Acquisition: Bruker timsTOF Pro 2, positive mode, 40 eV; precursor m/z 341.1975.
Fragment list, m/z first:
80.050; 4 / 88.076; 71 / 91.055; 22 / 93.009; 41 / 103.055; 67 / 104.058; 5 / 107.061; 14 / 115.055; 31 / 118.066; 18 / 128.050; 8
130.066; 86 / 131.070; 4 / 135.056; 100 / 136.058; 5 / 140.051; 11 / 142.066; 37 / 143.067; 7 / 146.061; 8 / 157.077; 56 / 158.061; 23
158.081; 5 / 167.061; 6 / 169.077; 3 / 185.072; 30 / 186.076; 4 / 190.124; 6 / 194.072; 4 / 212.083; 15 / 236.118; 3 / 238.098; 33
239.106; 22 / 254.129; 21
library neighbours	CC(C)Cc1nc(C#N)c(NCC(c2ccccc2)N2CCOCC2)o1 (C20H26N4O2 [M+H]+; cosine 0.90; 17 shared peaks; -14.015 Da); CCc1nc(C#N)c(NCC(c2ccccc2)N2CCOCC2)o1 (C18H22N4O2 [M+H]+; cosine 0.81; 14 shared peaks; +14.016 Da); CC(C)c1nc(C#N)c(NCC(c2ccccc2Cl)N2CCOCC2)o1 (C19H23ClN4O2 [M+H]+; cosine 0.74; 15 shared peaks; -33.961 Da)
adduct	[M+H]+
neutral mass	340.1899
formula	C19H24N4O2
rdbe	10
name	5-{[2-(morpholin-4-yl)-2-phenylethyl]amino}-2-(propan-2-yl)-1,3-oxazole-4-carbonitrile
smiles	C1CN(C(CNc2oc(C(C)C)nc2C#N)c2ccccc2)CCO1
